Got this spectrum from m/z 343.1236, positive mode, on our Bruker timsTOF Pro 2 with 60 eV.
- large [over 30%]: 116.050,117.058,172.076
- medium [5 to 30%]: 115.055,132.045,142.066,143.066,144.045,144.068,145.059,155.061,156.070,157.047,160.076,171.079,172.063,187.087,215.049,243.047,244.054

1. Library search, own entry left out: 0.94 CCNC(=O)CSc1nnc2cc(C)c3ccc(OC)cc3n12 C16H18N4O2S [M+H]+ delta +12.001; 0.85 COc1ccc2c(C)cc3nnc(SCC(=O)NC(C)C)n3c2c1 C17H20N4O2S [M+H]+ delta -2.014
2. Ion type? [M+H]+
3. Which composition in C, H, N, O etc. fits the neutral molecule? C17H18N4O2S
4. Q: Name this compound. N-cyclopropyl-2-({8-methoxy-5-methyl-[1,2,4]triazolo[4,3-a]quinolin-1-yl}sulfanyl)acetamide
5. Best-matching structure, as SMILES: COc1ccc2c(C)cc3nnc(SCC(=O)NC4CC4)n3c2c1
